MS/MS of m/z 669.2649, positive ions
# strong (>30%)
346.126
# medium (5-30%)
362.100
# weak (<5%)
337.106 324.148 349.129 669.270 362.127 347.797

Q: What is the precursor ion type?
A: [2M+Na]+
Q: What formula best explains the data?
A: C16H21NO6
Q: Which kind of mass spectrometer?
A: Bruker timsTOF Pro 2
Q: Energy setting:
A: 20 eV
Q: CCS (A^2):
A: 233.9
